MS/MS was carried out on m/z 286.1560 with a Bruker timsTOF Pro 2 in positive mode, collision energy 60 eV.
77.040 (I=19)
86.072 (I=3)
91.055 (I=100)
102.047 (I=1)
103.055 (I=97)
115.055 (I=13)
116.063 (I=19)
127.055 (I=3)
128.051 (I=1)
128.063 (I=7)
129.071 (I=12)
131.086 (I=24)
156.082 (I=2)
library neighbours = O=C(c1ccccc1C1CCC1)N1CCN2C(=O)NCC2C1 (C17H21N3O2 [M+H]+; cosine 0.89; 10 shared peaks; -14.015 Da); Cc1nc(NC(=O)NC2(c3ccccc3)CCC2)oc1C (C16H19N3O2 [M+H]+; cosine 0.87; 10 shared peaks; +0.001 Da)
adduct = [M+H]+
candidate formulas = C11H22F3N3S (+0.2 ppm), C15H24ClNO2 (-2.9 ppm), C16H19N3O2 (+3.5 ppm), C11H20ClN7 (+6.5 ppm), C11H19F4N3O (+8.1 ppm); 20 CHNOPSFCl formulas within 10 ppm
formula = C16H19N3O2
precursor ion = C16H20N3O2+
fragments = 131.086 C10H11+, 129.071 C10H9+, 116.063 C9H8+, 115.055 C9H7+, 103.055 C8H7+, 91.055 C7H7+, 86.072 C3H8N3+, 77.040 C6H5+
smiles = c1(CCNC(C)=O)noc(C2(c3ccccc3)CCC2)n1
